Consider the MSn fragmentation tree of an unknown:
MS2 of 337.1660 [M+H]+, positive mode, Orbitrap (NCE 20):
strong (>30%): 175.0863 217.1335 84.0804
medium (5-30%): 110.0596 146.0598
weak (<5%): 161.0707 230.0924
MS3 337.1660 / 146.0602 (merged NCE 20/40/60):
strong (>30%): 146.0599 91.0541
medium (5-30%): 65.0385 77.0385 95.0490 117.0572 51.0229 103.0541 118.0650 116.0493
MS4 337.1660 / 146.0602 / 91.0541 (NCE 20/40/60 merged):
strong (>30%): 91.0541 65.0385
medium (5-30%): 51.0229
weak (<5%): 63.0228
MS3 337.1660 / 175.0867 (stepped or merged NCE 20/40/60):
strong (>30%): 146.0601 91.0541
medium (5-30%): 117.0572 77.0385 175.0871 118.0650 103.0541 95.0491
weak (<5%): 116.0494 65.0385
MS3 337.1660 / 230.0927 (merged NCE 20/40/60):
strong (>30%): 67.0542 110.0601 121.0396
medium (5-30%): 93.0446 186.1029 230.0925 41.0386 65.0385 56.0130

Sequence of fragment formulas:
C19H21N4O2+, minus C10H13N3O gives C9H8NO+, minus C2HNO gives C7H7+
C19H21N4O2+, minus C9H10N2O gives C10H11N2O+
C19H21N4O2+, minus C7H9N gives C12H12N3O2+
1. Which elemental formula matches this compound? C19H20N4O2
2. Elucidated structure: N#Cc1cccnc1OC1CCN(C(=O)Nc2cccc(C)c2)CC1
